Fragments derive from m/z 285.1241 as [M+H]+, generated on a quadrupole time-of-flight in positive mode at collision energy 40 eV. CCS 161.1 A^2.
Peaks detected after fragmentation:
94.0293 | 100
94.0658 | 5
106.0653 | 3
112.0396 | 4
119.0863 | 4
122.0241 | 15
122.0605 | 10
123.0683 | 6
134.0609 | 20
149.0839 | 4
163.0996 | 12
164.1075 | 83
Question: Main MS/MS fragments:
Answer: 164.1075 C10H14NO+; 163.0996 C10H13NO+; 134.0609 C8H8NO+; 123.0683 C7H9NO+; 122.0605 C7H8NO+; 122.0241 C6H4NO2+; 94.0658 C6H8N+; 94.0293 C5H4NO+
Question: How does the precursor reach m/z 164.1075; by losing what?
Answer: C6H3NO2
Question: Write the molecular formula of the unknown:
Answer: C16H16N2O3
Question: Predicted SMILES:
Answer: Cc1ccc2c(c1)OC(C)CN2C(=O)c1ncccc1O
Question: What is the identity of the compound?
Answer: 2-(2,7-dimethyl-3,4-dihydro-2H-1,4-benzoxazine-4-carbonyl)pyridin-3-ol
